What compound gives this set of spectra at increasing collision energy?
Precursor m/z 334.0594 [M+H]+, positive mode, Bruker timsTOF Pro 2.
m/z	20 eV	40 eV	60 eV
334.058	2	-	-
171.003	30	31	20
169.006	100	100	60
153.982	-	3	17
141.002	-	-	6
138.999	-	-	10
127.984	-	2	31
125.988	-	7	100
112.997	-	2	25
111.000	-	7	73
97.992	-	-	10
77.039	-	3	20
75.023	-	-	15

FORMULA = C15H12ClN3O4
SMILES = COc1cc(Cl)ccc1C(=O)NCc1noc(-c2ccco2)n1
NAME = 4-chloro-N-{[5-(furan-2-yl)-1,2,4-oxadiazol-3-yl]methyl}-2-methoxybenzamide
